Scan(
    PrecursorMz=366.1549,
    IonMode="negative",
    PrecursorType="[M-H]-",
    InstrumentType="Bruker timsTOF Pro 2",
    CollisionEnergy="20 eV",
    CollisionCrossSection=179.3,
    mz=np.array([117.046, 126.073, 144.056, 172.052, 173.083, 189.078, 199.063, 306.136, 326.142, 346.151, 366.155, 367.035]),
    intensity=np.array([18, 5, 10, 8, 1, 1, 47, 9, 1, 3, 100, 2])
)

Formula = C17H20F3N5O
Fragments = 346.151 C17H18F2N5O-; 306.136 C17H16N5O-; 199.063 C10H7N4O-; 144.056 C8H6N3-
Smiles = c1(CNC(=O)N2CCC(C(F)(F)F)C2(C)C)ncnn1-c1ccccc1
